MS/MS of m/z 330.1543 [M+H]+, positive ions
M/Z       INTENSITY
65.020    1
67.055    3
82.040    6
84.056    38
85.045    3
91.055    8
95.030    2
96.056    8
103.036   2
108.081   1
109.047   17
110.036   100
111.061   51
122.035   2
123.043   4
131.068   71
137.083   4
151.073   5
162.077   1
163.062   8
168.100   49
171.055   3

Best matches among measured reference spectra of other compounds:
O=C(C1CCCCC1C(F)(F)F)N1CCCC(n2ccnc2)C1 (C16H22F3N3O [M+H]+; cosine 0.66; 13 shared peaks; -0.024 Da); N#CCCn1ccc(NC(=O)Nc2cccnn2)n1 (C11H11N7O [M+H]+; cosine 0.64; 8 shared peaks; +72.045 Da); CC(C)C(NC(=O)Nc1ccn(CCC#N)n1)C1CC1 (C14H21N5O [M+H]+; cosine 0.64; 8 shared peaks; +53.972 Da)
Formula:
C14H18F3N5O
Fragment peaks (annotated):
168.100 C7H13F3N+; 163.062 C7H7N4O+; 151.073 C7H10F3+; 131.068 C7H9F2+; 123.043 C5H6F3+; 110.036 C4H4N3O+; 84.056 C3H6N3+; 82.040 C3H4N3+
What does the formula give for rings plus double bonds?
7
2D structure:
C(F)(F)(F)C(NC(=O)Nc1ccn(CCC#N)n1)C1CCCC1
Which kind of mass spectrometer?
Bruker timsTOF Pro 2
Collision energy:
40 eV
Collision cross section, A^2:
178.8
